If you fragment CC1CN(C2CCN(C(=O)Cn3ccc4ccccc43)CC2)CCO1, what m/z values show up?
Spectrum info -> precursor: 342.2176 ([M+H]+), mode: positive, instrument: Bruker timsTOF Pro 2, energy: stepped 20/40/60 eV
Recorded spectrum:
342.2185   0.65 | 241.1337   0.06 | 213.1394   0.03 | 171.0919   0.04 | 140.1072   0.03 | 132.0806   0.07 | 130.0655   1.00 | 103.0545   0.05
CCS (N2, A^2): 172.8
